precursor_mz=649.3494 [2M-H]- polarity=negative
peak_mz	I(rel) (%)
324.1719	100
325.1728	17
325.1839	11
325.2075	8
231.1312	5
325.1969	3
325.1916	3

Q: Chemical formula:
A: C19H23N3O2
Q: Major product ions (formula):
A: 324.1719 C19H22N3O2-
Q: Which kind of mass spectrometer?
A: Bruker timsTOF Pro 2
Q: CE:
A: 20 eV
Q: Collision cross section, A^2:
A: 273.1
